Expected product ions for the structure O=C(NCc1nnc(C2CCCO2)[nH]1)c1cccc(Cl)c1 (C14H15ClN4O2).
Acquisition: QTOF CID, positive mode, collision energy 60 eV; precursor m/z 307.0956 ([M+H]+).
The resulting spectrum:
74.016,5
75.024,8
111.000,100
138.995,20
139.006,5
